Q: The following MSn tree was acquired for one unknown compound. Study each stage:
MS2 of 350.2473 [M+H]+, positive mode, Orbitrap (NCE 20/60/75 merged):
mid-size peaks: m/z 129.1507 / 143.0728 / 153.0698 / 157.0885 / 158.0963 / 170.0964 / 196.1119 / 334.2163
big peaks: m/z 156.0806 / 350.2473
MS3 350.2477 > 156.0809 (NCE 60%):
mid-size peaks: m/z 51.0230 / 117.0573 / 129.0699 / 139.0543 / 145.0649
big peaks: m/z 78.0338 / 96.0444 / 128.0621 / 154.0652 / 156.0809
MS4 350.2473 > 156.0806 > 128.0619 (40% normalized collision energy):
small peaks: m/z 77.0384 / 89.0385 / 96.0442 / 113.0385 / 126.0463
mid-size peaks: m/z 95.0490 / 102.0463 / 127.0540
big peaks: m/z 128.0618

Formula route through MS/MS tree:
C24H32NO+ -(C13H22O)-> C11H10N+ -(CH2N)-> C10H8+
1. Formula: C24H31NO
2. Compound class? Androstane steroids
3. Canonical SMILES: CC12CCC(O)CC1=CCC1C2CCC2(C)C(c3cccnc3)=CCC12
4. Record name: Abiraterone
